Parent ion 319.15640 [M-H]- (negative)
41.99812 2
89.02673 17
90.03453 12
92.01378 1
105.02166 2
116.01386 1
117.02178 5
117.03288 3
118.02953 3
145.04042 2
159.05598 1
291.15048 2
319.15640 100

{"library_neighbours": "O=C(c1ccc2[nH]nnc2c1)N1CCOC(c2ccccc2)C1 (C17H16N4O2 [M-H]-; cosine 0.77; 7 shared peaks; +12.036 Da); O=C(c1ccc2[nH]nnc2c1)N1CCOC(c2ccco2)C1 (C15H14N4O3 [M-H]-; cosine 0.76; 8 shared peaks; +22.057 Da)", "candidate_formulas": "C19H20N4O (-0.1 ppm), C11H21F5N4O (+0.4 ppm), C15H25FO6 (+0.5 ppm), C11H24N6O3S (+1.9 ppm), C16H21FN4O2 (-3.7 ppm); 15 CHNOPSFCl formulas within 5 ppm", "formula": "C19H20N4O", "smiles": "Cc1ccccc1C1CCN(C(=O)c2ccc3n[nH]nc3c2)CC1", "instrument": "Orbitrap ID-X", "collision_energy": "stepped or merged NCE 20/60"}
